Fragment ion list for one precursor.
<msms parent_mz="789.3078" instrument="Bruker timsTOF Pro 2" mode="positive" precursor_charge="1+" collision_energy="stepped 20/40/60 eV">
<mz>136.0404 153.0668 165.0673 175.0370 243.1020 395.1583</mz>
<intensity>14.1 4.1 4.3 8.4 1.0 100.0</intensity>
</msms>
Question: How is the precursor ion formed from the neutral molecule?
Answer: [2M+H]+
Question: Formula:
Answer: C20H21F3N2O3
Question: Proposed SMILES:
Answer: CC1(Cc2ccc(OC(F)(F)F)cc2)CCCN1C(=O)c1ncoc1C1CC1
